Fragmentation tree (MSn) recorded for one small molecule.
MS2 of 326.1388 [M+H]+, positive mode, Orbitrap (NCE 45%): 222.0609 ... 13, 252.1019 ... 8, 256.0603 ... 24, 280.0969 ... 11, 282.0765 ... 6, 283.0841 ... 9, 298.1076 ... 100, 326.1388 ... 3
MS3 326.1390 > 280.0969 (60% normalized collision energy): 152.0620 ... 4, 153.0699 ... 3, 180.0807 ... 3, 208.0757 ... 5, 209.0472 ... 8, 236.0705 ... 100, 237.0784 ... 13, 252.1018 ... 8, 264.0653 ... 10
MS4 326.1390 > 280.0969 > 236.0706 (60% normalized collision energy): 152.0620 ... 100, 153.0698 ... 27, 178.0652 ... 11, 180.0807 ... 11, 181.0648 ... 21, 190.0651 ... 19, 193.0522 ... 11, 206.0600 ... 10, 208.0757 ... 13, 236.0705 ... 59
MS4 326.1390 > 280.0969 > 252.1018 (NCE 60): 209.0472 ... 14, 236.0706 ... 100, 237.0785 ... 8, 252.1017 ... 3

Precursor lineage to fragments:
C19H20NO4+ -(C2H6O)-> C17H14NO3+ -(C2H4O)-> C15H10NO2+
C19H20NO4+ -(C2H6O)-> C17H14NO3+ -(CO)-> C16H14NO2+
{"formula": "C19H19NO4", "smiles": "CCOC(=O)c1cc2c(=O)c3cc(C(C)C)ccc3oc2nc1C"}
